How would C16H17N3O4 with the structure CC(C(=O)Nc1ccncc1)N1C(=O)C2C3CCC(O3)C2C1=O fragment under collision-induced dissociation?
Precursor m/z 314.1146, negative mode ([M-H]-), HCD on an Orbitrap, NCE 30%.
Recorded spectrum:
314.115 | 18 C16H16N3O4-; 296.104 | 88 C16H14N3O3-; 271.095 | 4 C14H13N3O3-; 270.088 | 100 C14H12N3O3-; 258.088 | 80 C13H12N3O3-; 244.072 | 20 C12H10N3O3-;
214.098 | 3 C12H12N3O-; 190.062 | 5 C9H8N3O2-; 176.071 | 19 C10H10NO2-; 166.050 | 87 C8H8NO3-; 164.082 | 7 C8H10N3O-; 164.035 | 4 C8H6NO3-;
150.055 | 5 C8H8NO2-; 148.076 | 2 C9H10NO-; 148.040 | 18 C8H6NO2-; 147.056 | 3 C8H7N2O-; 138.056 | 25 C7H8NO2-; 122.024 | 17 C6H4NO2-;
110.024 | 3 C5H4NO2-; 93.045 | 7 C5H5N2-
